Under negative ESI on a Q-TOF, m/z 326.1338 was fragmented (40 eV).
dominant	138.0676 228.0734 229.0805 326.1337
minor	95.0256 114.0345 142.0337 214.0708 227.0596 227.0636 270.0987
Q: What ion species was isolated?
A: [M-H]-
Q: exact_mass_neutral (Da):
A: 327.1405
Q: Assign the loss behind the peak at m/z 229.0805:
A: C5H7NO
Q: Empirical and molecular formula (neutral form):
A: C18H21N3OS
Q: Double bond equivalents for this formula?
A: 10
Q: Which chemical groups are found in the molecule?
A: amide, secondary amine, benzene ring, pyrrolidine, thiazole
Q: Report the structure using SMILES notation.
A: O=C(Nc1nc(-c2ccc3c(c2)CCCC3)cs1)C1CCNC1
